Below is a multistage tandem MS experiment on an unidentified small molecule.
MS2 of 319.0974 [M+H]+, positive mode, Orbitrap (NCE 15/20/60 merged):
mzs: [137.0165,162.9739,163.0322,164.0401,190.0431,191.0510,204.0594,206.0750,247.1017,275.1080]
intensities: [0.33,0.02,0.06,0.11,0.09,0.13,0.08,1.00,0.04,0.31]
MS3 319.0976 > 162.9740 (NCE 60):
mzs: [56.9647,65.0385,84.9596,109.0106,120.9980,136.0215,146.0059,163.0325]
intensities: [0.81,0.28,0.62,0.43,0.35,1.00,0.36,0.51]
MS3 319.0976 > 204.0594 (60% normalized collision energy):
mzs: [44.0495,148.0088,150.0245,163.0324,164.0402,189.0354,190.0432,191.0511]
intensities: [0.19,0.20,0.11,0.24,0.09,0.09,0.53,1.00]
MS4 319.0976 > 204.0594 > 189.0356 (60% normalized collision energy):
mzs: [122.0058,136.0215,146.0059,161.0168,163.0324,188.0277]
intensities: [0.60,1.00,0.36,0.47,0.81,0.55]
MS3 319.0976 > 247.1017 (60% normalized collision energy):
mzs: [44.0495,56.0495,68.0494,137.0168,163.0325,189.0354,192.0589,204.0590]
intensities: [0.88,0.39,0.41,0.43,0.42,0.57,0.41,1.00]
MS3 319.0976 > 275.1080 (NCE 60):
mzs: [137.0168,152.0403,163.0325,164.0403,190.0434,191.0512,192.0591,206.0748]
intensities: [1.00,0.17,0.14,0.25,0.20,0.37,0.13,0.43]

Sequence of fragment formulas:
C13H15N6O2S+ -(C3H5N3O2)-> C10H10N3S+ -(CH3)-> C9H7N3S+
C13H15N6O2S+ -(CO2)-> C12H15N6S+
1. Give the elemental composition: C13H14N6O2S
2. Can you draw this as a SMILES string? CCc1cc2c(NCCn3cc(C(=O)O)nn3)ncnc2s1
